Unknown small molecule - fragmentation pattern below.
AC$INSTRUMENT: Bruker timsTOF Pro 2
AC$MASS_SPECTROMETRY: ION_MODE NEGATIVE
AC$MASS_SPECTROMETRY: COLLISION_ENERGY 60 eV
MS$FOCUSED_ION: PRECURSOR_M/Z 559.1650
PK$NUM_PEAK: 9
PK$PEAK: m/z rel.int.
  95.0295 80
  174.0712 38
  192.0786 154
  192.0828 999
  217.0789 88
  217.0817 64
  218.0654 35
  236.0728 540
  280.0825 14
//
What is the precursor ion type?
[2M-H]-
Elemental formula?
C13H13FN2O4
Structure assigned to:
rac-(1R,2R)-2-{[carbamoyl(4-fluorophenyl)methyl]carbamoyl}cyclopropane-1-carboxylic acid
Annotation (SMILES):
NC(=O)C(NC(=O)C1CC1C(=O)O)c1ccc(F)cc1
